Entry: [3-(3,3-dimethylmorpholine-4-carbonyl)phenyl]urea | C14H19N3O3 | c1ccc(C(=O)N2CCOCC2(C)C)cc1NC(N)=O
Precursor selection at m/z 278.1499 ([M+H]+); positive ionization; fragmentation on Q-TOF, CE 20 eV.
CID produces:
- dominant (above 30% of base peak): 163.0506 [C8H7N2O2+] 206.0930 [C10H12N3O2+]
- intermediate (5-30%): 189.0663 [C10H9N2O2+] 207.0768 [C10H11N2O3+] 278.1504 [C14H20N3O3+]
- minor (below 5%): 98.0968 [C6H12N+] 146.0239 [C8H4NO2+] 217.0975 [C12H13N2O2+]
